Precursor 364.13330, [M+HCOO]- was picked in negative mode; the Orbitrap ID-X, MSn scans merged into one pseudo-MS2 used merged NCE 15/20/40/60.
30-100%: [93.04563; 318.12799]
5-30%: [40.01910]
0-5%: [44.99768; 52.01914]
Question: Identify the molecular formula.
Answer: C16H21N3O2S
Question: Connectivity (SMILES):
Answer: CC(C)(C)c1ccc(S(=O)(=O)N2CCc3nc[nH]c3C2)cc1
